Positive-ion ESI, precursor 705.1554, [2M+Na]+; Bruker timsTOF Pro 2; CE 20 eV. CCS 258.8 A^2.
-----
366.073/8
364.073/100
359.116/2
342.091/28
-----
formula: C17H15N3O3S
rdbe: 12
